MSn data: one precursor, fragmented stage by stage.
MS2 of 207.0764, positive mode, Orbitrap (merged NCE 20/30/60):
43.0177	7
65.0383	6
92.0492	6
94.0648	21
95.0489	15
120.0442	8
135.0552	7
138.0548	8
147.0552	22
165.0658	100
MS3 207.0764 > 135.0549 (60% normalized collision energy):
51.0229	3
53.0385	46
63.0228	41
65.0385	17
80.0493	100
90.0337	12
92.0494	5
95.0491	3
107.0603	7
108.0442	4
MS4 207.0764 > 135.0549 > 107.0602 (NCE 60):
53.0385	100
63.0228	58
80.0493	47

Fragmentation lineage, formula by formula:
C10H11N2O3+ -(C3H4O2)-> C7H7N2O+ -(CO)-> C6H7N2+
Ion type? [M+H]+
Chemical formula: C10H10N2O3
Any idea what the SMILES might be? O=C1CCNc2ccc(C(=O)O)cc2N1
